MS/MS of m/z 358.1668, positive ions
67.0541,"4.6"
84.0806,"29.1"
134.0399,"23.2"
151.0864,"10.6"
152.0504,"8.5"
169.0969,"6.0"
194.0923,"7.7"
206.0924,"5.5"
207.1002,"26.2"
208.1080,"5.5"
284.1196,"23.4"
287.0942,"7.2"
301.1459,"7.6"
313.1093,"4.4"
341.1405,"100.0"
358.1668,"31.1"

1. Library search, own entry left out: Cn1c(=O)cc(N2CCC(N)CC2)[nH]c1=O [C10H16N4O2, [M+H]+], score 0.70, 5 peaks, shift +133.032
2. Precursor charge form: [M+H]+
3. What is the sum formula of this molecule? C18H20FN5O2
4. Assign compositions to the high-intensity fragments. 341.1405 C18H18FN4O2+, 284.1196 C16H15FN3O+, 207.1002 C10H13N3O2+, 134.0399 C8H5FN+, 84.0806 C5H10N+
5. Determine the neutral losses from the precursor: H3N (ammonia) to 341.1405
6. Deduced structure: Cn1c(=O)cc(N2CCCC(N)C2)n(Cc2cc(F)ccc2C#N)c1=O
7. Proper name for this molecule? Trelagliptin
8. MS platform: Orbitrap ID-X
9. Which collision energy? NCE 30%
